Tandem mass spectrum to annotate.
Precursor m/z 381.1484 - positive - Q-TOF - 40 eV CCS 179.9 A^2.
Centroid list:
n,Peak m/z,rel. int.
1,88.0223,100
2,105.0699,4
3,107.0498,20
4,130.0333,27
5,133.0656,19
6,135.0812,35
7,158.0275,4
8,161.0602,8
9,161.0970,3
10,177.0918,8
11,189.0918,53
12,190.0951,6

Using [M+H]+, the arithmetic 381.1484 - 1.0073 gives 380.1411 Da for M.
Of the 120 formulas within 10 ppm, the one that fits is C18H24N2O5S (+1.4 ppm, RDBE 8).
Key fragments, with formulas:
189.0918 C12H13O2+, loss of C6H12N2O3S
177.0918 C11H13O2+, loss of C7H12N2O3S
135.0812 C9H11O+, loss of C9H14N2O4S
133.0656 C9H9O+, loss of C9H16N2O4S
130.0333 C5H8NOS+, loss of C13H17NO4
107.0498 C7H7O+, loss of C11H18N2O4S; hydroxybenzyl
88.0223 C3H6NS+, loss of C15H19NO5
Parts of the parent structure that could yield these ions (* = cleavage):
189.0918 *CC(Cc1ccc(OCC)cc1)C(*)=O
177.0918 *C(=O)C(*)Cc1ccc(OCC)cc1
135.0812 *Cc1ccc(OCC)cc1
133.0656 *Cc1ccc(OCC)cc1
Formula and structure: C18H24N2O5S; CCOc1ccc(CC(CNC(=O)C2CSCN2C(C)=O)C(=O)O)cc1
